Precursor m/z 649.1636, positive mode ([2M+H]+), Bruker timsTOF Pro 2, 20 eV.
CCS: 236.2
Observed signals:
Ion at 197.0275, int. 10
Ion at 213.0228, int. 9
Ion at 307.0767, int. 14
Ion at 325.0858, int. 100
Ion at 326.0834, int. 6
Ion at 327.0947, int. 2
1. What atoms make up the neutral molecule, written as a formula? C14H16N2O5S
2. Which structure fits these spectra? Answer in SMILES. c1c(S(=O)(=O)Nc2cnoc2CC)cc(C)c(C)c1C(=O)O
